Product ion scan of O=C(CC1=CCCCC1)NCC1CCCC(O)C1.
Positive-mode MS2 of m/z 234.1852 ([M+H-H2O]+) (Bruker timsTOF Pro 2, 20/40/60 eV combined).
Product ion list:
234.1856: 1.00 [C15H24NO+]
95.0858: 0.59 [C7H11+]
112.1126: 0.23 [C7H14N+]
152.1074: 0.19 [C9H14NO+]
67.0543: 0.14 [C5H7+]
97.1016: 0.14 [C7H13+]
81.0699: 0.13 [C6H9+]
93.0699: 0.09 [C7H9+]
123.0809: 0.08 [C8H11O+]
79.0543: 0.07 [C6H7+]
140.1075: 0.06 [C8H14NO+]
77.0388: 0.06 [C6H5+]
Ion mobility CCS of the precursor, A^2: 158.6
